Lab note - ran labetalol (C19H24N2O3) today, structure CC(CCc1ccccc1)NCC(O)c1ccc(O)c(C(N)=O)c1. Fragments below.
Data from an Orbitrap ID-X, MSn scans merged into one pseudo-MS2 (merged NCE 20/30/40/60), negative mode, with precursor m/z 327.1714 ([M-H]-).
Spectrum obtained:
strong (>30%): 291.1491 [C19H19N2O-] 309.1596 [C19H21N2O2-] 327.1703 [C19H23N2O3-]
medium (5-30%): 41.9982 [CNO-] 106.0420 [C7H6O-] 131.0372 [C8H5NO-] 132.0450 [C8H6NO-] 149.0476 [C8H7NO2-] 157.0401 [C9H5N2O-] 175.0506 [C9H7N2O2-] 176.0584 [C9H8N2O2-] 266.1539 [C18H20NO-]
weak (<5%): 133.0528 [C8H7NO-] 158.0479 [C9H6N2O-] 159.0558 [C9H7N2O-] 185.0713 [C11H9N2O-]
